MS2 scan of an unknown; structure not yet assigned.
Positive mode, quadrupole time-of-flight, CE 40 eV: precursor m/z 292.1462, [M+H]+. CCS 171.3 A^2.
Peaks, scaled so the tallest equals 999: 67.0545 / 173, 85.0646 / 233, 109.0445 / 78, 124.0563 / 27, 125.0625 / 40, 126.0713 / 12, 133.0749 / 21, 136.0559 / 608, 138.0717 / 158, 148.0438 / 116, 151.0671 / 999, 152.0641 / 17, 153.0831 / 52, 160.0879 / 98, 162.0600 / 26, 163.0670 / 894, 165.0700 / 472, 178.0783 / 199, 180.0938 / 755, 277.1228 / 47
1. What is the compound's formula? C15H18FN3O2
2. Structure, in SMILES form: Cc1c(F)cccc1NCc1noc(C2CCOCC2)n1
